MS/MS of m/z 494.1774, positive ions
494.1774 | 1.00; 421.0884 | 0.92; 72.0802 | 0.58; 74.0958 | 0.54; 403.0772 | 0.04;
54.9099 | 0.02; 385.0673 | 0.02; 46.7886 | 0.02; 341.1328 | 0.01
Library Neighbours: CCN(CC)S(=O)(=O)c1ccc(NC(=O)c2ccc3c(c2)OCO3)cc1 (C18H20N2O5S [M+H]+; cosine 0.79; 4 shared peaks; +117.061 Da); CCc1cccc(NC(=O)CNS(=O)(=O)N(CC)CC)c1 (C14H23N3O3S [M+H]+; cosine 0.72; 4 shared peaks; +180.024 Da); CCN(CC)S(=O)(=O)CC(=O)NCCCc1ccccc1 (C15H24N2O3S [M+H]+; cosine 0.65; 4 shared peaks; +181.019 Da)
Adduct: [M+H]+
Candidate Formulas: C19H27F3N5O5P (-0.1 ppm), C23H31N3O5S2 (-0.8 ppm), C22H30ClF2NO7 (+4.5 ppm); 150 CHNOPSFCl formulas within 5 ppm
Formula: C23H31N3O5S2
Fragments: 421.0884 C19H21N2O5S2+; 403.0772 C19H19N2O4S2+; 74.0958 C4H12N+; 72.0802 C4H10N+
Smiles: CCN(CC)S(=O)(=O)c1ccc(NC(=O)c2cccc(S(=O)(=O)N3CCC(C)CC3)c2)cc1
Instrument: Orbitrap ID-X
Collision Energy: NCE 20
